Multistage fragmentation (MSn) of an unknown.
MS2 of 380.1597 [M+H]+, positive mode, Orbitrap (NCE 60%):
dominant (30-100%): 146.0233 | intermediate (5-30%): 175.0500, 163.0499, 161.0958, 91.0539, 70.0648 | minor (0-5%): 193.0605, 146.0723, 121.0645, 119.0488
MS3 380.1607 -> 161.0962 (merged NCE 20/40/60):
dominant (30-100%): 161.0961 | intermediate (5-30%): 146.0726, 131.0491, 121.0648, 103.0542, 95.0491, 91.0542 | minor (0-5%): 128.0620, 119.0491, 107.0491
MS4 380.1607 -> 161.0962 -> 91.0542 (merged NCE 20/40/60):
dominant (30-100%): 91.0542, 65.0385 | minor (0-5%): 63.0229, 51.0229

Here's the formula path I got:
C21H22N3O4+ -(C10H9N3O3)-> C11H13O+ -(C4H6O)-> C7H7+
Question: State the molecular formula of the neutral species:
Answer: C21H21N3O4
Question: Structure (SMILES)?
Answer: COc1ccc(C2CCCN2C(=O)Cn2c(=O)[nH]c3ccccc3c2=O)cc1
